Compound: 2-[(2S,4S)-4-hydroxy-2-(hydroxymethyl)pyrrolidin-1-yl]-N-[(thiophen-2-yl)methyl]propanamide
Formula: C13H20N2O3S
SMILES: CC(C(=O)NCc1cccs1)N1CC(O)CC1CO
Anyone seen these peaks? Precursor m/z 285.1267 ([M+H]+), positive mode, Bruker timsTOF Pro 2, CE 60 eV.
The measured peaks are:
m/z;Int.;assignment
80.050;4;C5H6N+
82.066;20;C5H8N+
83.050;5;C5H7O+
84.083;3;C5H10N+
86.060;4;C4H8NO+
96.081;2;C6H10N+
97.011;100;C5H5S+
98.097;9;C6H12N+
108.081;8;C7H10N+
126.092;12;C7H12NO+
144.103;71;C7H14NO2+
